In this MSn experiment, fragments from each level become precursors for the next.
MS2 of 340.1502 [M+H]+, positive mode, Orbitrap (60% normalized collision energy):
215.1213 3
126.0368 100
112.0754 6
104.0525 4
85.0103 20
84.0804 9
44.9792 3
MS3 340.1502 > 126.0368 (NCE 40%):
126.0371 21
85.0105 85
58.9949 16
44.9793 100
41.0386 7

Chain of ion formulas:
C16H26N3OS2+ -(C10H18N2OS)-> C6H8NS+
- Molecular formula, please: C16H25N3OS2
- SMILES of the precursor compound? Cc1nc(C)c(CN2CCCC(C(=O)N3CCSCC3)C2)s1
